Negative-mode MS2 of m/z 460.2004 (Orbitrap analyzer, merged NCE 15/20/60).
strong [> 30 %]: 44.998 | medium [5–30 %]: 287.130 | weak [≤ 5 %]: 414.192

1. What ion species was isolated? [M+HCOO]-
2. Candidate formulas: C21H26FN5O3 (+0.6 ppm), C16H27ClFN9O (+2.6 ppm), C15H27FN9O2P (+3.0 ppm), C18H33ClF3N3S (-3.3 ppm); 43 CHNOPSFCl formulas within 5 ppm
3. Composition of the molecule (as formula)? C21H26FN5O3
4. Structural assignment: COc1ccc(-c2ncnc(N3CCN(C(=O)NC4CCOCC4)CC3)c2F)cc1
5. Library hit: 4-[5-Fluoro-6-(4-methoxyphenyl)pyrimidin-4-yl]-N-(oxan-4-yl)piperazine-1-carboxamide
